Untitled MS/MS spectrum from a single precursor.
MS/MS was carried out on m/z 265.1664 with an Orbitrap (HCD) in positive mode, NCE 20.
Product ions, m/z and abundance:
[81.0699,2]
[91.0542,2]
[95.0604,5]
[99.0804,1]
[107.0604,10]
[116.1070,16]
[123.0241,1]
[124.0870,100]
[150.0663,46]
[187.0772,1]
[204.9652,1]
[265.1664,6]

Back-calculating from [M+H]+, 265.1664 - 1.0073 yields a neutral mass of 264.1591 Da.
5 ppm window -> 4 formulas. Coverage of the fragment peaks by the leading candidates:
C13H20N4O2 +1.9 ppm, 99%
C10H21FN4O3 -2.4 ppm, 11%
C11H25N2O3P -4.4 ppm, 11%
Scoring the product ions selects C13H20N4O2 (mass error +1.9 ppm, RDBE 6).
Annotated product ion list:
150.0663 C7H8N3O+, loss of C6H13NO
124.0870 C6H10N3+, loss of C7H11NO2
116.1070 C6H14NO+, loss of C7H7N3O
107.0604 C6H7N2+, loss of C7H14N2O2
95.0604 C5H7N2+, loss of C8H14N2O2
Each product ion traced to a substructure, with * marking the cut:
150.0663 *C(=O)NCCc1cnccn1
124.0870 *NCCc1cnccn1
116.1070 *NC1CCC(O)CC1
107.0604 *CCc1cnccn1
This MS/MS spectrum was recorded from O=C(NCCc1cnccn1)NC1CCC(O)CC1, which has the formula C13H20N4O2.
